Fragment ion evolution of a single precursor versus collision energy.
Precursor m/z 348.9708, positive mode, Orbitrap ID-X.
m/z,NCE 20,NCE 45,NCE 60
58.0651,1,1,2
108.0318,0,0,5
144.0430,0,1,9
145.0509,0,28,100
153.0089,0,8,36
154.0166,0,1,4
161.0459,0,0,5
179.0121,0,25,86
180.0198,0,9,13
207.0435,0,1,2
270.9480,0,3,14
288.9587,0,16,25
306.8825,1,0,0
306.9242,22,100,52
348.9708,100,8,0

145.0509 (C7H5N4+) becomes the base peak at high energy, while 348.9708 (C10H11ClIN4+) holds that role at low energy.
adduct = [M+H]+
fragments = 306.9242 C7H5ClIN4+; 270.9480 C7H4IN4+; 180.0198 C7H5ClN4+; 179.0121 C7H4ClN4+; 145.0509 C7H5N4+
formula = C10H10ClIN4
smiles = C(C)(C)n1cc(-c2ccnc(Cl)n2)c(I)n1
